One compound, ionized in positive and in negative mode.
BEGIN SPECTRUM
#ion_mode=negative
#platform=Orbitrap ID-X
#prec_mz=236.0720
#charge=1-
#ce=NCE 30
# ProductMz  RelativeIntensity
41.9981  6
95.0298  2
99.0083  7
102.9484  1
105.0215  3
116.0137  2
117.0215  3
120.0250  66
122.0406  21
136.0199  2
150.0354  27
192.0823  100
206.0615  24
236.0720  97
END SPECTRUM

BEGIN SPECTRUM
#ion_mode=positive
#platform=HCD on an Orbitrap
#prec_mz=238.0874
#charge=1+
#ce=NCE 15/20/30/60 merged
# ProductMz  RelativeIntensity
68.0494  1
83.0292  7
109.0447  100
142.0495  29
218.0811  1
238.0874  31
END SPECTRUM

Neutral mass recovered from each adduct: 237.0793 from 236.0720 as [M-H]-; 237.0801 from 238.0874 as [M+H]+.
Formula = C12H12FNO3
Fragments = from the [M-H]- precursor, 206.0615 C11H9FNO2-, 192.0823 C11H11FNO-, 122.0406 C7H5FN-, 120.0250 C7H3FN-, 99.0083 C4H3O3-
Smiles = O=C(O)C1CC(=O)N(Cc2ccccc2F)C1
